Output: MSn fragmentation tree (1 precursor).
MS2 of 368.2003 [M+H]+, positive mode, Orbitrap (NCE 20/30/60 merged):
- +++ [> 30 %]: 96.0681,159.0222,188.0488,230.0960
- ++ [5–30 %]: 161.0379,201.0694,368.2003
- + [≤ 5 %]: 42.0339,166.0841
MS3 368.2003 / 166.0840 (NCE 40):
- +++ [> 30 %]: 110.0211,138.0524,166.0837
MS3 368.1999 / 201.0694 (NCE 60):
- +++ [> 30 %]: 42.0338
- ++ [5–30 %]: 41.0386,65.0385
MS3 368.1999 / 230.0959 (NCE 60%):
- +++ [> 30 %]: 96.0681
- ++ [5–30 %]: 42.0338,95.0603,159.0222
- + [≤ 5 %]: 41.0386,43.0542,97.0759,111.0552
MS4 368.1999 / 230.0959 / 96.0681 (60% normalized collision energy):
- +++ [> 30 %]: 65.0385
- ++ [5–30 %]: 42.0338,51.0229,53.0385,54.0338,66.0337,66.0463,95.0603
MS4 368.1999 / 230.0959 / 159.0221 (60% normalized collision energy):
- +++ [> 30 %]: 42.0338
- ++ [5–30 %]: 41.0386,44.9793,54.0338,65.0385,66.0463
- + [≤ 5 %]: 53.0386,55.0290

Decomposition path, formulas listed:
C18H30N3O3S+, minus C10H17NO gives C8H13N2O2S+
C18H30N3O3S+, minus C9H14O gives C9H16N3O2S+, minus C4H8NO2S gives C5H8N2+
C18H30N3O3S+, minus C9H14O gives C9H16N3O2S+, minus C4H9N gives C5H7N2O2S+
formula: C18H29N3O3S
smiles: Cc1nn(C(C)C)c(C)c1S(=O)(=O)N1CC2(CCOCC2)C1C1CC1
